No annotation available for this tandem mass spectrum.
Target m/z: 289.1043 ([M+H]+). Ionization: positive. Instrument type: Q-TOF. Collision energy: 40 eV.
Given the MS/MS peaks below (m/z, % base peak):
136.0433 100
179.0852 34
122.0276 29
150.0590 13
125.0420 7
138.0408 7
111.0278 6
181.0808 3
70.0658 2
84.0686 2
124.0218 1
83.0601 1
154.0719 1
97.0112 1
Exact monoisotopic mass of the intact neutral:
288.0966
Write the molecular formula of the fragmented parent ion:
C12H21N2O2S2+
Identify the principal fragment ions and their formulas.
179.0852 C6H15N2O2S+, 136.0433 C4H10NO2S+, 122.0276 C3H8NO2S+
Which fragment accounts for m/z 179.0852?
C6H15N2O2S+
Neutral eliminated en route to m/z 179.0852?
C6H6S
Elemental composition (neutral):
C12H20N2O2S2
How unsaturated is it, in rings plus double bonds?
4
Moieties:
tertiary amine; sulfonamide; thiophene
Which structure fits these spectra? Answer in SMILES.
CCS(=O)(=O)NCCCN1CCc2sccc2C1
